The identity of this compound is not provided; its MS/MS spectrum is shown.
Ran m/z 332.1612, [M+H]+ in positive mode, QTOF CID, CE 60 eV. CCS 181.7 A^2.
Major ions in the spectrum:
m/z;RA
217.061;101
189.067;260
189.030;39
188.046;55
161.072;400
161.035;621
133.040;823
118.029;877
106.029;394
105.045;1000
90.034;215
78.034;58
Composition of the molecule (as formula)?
C17H21N3O4
Translate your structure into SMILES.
O=c1c2ccc(C(=O)N3CCOCC3CC)cc2[nH]c(=O)n1CC
